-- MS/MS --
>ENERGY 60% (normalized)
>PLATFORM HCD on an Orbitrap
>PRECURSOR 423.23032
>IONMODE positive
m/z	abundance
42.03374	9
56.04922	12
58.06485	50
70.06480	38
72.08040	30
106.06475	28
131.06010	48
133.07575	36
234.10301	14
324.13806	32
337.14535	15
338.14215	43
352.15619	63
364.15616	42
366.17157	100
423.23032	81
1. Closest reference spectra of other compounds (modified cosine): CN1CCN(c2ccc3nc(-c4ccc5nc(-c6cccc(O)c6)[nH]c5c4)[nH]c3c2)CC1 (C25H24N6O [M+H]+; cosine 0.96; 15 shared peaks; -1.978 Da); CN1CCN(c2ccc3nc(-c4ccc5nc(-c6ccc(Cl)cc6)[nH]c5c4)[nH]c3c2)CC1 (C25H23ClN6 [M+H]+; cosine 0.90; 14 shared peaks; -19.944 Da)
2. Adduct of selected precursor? [M+H]+
3. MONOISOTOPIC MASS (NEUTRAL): 422.2219
4. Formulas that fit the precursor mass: C16H33F3N2O7 (-2.2 ppm), C26H26N6 (+2.7 ppm), C13H33F2N6O5P (+2.9 ppm), C15H34N8O2S2 (-3.7 ppm); 48 CHNOPSFCl formulas within 5 ppm
5. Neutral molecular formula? C26H26N6
6. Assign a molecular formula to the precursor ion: C26H27N6+
7. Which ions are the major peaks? 366.17157 C23H20N5+, 364.15616 C23H18N5+, 352.15619 C22H18N5+, 338.14215 C21H16N5+, 324.13806 C21H16N4+, 72.08040 C4H10N+, 70.06480 C4H8N+, 58.06485 C3H8N+
8. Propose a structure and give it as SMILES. C1CN(c2ccc3nc(-c4ccc5nc(-c6ccc(C)cc6)[nH]c5c4)[nH]c3c2)CCN1C
